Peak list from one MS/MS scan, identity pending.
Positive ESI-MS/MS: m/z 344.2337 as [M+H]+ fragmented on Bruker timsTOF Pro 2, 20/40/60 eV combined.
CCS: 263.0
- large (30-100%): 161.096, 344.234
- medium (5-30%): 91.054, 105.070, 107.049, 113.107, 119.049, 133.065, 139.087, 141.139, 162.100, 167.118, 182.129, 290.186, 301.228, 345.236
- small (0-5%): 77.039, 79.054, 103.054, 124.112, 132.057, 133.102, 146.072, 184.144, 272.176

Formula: C20H29N3O2
Groups: tertiary amine, urea, benzene ring, pyrrolidine
Smiles: O=C(NCc1ccccc1OC1CCC1)N1CCC(N2CCCC2)C1
Name: N-[(2-cyclobutoxyphenyl)methyl]-[1,3'-bipyrrolidine]-1'-carboxamide
